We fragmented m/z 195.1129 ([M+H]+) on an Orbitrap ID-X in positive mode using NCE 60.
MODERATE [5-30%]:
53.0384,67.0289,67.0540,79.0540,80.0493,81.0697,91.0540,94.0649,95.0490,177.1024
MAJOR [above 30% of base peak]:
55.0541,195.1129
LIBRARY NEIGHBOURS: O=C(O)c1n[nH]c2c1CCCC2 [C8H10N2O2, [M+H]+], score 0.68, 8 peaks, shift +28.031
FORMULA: C10H14N2O2
PRECURSOR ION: C10H15N2O2+
FRAGMENTS: 177.1024 C10H13N2O+, 81.0697 C6H9+, 67.0540 C5H7+, 67.0289 C3H3N2+, 55.0541 C4H7+
RDBE: 5
GROUPS: carboxylic acid, pyrazole
SMILES: O=C(O)c1cc(C2CCCCC2)[nH]n1
